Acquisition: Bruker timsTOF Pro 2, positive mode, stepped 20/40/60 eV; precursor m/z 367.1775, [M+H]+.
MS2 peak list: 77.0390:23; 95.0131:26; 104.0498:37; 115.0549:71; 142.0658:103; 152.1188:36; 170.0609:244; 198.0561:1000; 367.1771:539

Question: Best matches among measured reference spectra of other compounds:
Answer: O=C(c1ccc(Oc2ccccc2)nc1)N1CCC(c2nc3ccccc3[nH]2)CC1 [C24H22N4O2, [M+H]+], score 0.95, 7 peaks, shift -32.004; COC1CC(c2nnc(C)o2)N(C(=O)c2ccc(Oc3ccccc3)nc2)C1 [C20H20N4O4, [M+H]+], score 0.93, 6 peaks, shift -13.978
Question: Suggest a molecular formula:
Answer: C20H22N4O3
Question: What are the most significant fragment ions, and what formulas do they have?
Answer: 198.0561 C12H8NO2+; 170.0609 C11H8NO+; 152.1188 C8H14N3+; 142.0658 C10H8N+; 104.0498 C7H6N+
Question: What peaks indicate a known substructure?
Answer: 77.0390 = phenyl
Question: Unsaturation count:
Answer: 12
Question: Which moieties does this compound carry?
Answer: amide, urea, benzene ring, pyridine, piperidine
Question: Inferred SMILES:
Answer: n1cc(C(=O)N2CCC(N3CCNC3=O)CC2)ccc1Oc1ccccc1
